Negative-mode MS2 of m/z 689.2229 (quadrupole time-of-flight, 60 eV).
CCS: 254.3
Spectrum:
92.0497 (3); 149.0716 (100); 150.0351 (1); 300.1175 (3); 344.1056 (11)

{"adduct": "[2M-H]-", "formula": "C17H19N3O3S", "fragments": "149.0716 C8H9N2O-", "rdbe": "10", "smiles": "Cc1nc2c(s1)C(N(C)C(=O)c1ccc(C(=O)O)c(C)n1)CCC2"}
